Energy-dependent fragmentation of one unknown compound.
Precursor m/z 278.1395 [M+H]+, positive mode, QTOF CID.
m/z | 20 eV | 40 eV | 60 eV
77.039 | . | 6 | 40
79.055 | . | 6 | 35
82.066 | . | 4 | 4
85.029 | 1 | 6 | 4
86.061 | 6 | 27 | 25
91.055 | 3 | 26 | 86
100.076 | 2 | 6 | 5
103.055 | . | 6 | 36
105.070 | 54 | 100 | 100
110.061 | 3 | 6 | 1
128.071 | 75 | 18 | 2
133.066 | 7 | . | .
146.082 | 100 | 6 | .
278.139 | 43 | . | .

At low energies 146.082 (C6H12NO3+) dominates the spectrum; 105.070 (C8H9+) does so at high energies.
Write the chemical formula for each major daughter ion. 146.082 C6H12NO3+; 128.071 C6H10NO2+; 105.070 C8H9+; 103.055 C8H7+; 91.055 C7H7+; 86.061 C4H8NO+; 79.055 C6H7+; 77.039 C6H5+
From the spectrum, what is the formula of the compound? C15H19NO4
Please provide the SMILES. O=C(O)CC1CN(C(=O)CCc2ccccc2)CCO1
